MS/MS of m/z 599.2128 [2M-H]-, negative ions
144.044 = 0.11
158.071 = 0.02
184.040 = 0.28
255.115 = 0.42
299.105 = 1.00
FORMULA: C16H16N2O4
FRAGMENTS: 299.105 C16H15N2O4-; 255.115 C15H15N2O2-; 184.040 C11H6NO2-; 144.044 C9H6NO-
SMILES: O=C(O)C1CCCN1C(=O)Cn1ccc(=O)c2ccccc21
INSTRUMENT: Bruker timsTOF Pro 2
COLLISION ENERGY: 40 eV
CCS: 239.9
